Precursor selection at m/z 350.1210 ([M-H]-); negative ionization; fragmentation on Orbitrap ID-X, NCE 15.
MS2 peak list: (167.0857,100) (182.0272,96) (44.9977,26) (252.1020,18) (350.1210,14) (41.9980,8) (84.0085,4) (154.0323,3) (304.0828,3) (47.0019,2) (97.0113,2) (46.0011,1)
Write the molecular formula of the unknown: C21H21NO2S
For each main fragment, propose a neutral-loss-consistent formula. 252.1020 C16H14NO2-; 182.0272 C8H8NO2S-; 167.0857 C13H11-
What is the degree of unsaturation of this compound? 12
Report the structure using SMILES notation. Cc1ccsc1C(O)CNC(=O)C(c1ccccc1)c1ccccc1
